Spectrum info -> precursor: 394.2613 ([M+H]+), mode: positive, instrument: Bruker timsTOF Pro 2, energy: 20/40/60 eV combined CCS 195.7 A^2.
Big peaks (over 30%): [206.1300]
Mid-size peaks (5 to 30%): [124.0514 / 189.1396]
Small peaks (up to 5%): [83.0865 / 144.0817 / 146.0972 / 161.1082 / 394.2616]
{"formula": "C23H31N5O", "precursor_ion": "C23H32N5O+", "fragments": "206.1300 C11H16N3O+, 189.1396 C12H17N2+, 124.0514 C5H6N3O+", "name": "N-(3-cyclohexyl-1-methyl-1H-pyrazol-4-yl)-1H,2H,3H,4H,5H,11H,11aH-[1,4]diazepino[1,2-a]indole-2-carboxamide", "smiles": "Cn1cc(NC(=O)N2CCCN3c4ccccc4CC3C2)c(C2CCCCC2)n1"}
